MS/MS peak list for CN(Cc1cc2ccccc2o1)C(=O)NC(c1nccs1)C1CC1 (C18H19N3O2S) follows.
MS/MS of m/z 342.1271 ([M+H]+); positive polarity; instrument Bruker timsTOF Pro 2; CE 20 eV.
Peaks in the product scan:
(131.049,100)
(136.022,3)
(138.038,72)
(140.034,4)
(162.092,21)
(167.027,5)
(181.043,35)
(183.041,2)
(195.021,2)
(342.127,4)
CCS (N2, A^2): 178.8
